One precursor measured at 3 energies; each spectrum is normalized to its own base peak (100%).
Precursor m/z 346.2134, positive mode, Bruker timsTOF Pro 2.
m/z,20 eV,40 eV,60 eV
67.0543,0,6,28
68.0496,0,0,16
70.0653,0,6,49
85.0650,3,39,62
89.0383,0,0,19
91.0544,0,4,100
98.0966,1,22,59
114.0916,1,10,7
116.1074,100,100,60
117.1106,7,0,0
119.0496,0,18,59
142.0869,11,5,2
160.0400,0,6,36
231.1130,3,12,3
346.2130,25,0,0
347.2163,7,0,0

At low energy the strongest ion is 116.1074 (C6H14NO+), but at high energy 91.0544 (C7H7+) outgrows it.
Q: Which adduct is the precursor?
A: [M+H]+
Q: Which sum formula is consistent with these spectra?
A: C19H27N3O3
Q: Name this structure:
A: 3-methyl-3-[(oxolan-2-yl)methyl]-1-{[3-(pyrrolidine-1-carbonyl)phenyl]methyl}urea
Q: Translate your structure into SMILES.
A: O=C(NCc1cccc(C(=O)N2CCCC2)c1)N(C)CC1CCCO1
